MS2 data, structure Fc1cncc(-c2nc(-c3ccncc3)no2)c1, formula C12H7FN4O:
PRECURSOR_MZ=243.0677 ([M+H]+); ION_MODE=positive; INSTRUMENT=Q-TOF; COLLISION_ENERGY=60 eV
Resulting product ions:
#ProductMz	abundance
66.0335	5
76.0179	10
78.0340	6
79.0416	70
91.0291	4
92.0374	3
93.0450	4
96.0246	14
105.0450	74
121.0399	100
